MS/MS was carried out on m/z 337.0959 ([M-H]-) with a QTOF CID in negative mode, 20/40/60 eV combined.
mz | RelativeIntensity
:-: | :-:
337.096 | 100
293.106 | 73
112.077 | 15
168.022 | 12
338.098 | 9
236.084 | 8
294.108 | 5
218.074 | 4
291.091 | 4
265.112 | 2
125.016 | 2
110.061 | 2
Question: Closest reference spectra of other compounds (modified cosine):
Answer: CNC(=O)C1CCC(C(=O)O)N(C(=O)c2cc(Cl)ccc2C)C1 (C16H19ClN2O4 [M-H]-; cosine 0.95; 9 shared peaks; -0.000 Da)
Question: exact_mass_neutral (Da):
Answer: 338.1033
Question: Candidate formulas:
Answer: C16H19ClN2O4 (-0.5 ppm), C9H19ClN8O2S (-2.5 ppm), C9H16ClFN8O3 (+4.1 ppm); 84 CHNOPSFCl formulas within 10 ppm
Question: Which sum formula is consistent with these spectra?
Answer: C16H19ClN2O4
Question: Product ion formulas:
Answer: 293.106 C15H18ClN2O2-; 168.022 C8H7ClNO-; 112.077 C6H10NO-
Question: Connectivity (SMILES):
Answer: CNC(=O)C1CCC(C(=O)O)N(C(=O)c2cccc(Cl)c2C)C1
